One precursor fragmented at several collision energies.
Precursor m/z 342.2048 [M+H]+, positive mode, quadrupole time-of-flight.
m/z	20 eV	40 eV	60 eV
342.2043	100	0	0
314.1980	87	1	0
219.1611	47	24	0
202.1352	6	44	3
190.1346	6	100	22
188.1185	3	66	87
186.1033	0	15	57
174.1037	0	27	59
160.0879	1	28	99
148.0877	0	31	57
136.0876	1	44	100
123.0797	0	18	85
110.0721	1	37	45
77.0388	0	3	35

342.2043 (C17H24N7O+) is most intense at low collision energy but is overtaken by 136.0876 (C7H10N3+) at high collision energy.
Question: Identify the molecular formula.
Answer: C17H23N7O
Question: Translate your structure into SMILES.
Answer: CCn1nncc1C(=O)N1CC(c2nc(C3CC3)n[nH]2)C(C2CC2)C1
